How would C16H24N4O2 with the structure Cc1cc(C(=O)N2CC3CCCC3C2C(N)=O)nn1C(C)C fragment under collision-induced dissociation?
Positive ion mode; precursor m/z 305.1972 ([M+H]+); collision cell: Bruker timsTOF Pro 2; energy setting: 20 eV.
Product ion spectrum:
151.087 27 C8H11N2O+
260.176 100 C15H22N3O+
288.171 9 C16H22N3O2+
